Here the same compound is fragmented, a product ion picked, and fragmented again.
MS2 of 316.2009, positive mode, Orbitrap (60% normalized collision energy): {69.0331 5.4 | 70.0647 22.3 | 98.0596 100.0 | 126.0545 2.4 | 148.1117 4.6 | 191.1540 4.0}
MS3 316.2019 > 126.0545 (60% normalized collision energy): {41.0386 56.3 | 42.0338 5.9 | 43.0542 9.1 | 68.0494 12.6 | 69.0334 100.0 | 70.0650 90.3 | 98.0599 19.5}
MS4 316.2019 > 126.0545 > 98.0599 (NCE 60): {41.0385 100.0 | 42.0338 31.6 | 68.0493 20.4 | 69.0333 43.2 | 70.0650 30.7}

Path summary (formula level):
C18H26N3O2+ -(C12H18N2)-> C6H8NO2+ -(CO)-> C5H8NO+
- Ion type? [M+H]+
- Predicted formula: C18H25N3O2
- Chemical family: Piperazines
- Propose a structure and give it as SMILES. C1CC(=O)N(CC(=O)N2CCN(c3c(C)cccc3C)CC2)C1
